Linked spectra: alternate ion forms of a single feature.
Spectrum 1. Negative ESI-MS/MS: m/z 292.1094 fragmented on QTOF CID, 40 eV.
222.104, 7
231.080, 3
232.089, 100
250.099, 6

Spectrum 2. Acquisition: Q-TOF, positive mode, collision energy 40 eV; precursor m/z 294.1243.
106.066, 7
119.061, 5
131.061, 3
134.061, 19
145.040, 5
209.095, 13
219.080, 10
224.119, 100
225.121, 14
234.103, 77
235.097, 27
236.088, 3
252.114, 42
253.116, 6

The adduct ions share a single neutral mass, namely 293.1167 from 292.1094 as [M-H]-; 293.1170 from 294.1243 as [M+H]+.
What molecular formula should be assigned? C17H15N3O2. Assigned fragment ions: from the [M-H]- precursor, 250.099 C15H12N3O-, 232.089 C15H10N3-, 222.104 C14H12N3-. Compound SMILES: c1ccc2nc(O)c(-c3cccc(C)c3NC(C)=O)nc2c1.
